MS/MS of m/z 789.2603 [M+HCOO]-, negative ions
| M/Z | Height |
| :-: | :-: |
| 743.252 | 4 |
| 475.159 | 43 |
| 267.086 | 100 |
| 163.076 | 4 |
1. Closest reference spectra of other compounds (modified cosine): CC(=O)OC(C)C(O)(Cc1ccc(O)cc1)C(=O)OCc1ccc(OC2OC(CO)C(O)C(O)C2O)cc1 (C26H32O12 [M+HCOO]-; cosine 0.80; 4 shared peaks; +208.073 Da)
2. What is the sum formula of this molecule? C37H44O16
3. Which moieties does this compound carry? ester; phenol; alcohol; glycoside; benzene ring
4. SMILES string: CC(=O)OC(C)C(O)(Cc1ccc(O)cc1)C(=O)OC(C)C(O)(Cc1ccc(O)cc1)C(=O)OCc1ccc(OC2OC(CO)C(O)C(O)C2O)cc1
5. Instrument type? Orbitrap ID-X
6. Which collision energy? NCE 15
